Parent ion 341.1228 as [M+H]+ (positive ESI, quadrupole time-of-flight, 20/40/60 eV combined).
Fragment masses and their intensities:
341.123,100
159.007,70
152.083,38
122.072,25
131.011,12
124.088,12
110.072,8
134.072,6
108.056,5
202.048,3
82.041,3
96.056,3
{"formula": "C15H15F3N4O2", "smiles": "C(=O)(c1ccc(F)c(F)c1F)N(C)CC1OCCC1c1ncn[nH]1"}
